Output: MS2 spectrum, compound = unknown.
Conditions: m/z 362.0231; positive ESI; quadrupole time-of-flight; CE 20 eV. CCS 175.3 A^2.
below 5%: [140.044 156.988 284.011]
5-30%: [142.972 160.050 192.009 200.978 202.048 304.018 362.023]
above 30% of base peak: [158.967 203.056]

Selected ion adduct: [M+H]+. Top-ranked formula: C15H11ClF3NO2S. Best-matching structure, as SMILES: O=C(CS(=O)c1ccc(Cl)cc1)Nc1ccc(C(F)(F)F)cc1.
